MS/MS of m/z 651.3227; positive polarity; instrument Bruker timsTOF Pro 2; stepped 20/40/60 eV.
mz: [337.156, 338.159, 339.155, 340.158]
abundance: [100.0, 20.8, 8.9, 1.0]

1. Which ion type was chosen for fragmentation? [2M+Na]+
2. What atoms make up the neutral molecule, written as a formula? C15H26N2O3S
